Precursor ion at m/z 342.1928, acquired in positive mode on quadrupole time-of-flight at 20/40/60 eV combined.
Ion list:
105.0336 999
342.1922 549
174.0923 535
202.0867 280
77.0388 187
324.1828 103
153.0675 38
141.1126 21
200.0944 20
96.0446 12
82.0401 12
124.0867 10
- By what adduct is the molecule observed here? [M+H]+
- Mass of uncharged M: 341.1852
- Which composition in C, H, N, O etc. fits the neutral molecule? C18H23N5O2
- Structural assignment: CC(C)n1cnnc1CNC(=O)C1CCCN1C(=O)c1ccccc1
- Which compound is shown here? 1-benzoyl-N-{[4-(propan-2-yl)-4H-1,2,4-triazol-3-yl]methyl}pyrrolidine-2-carboxamide
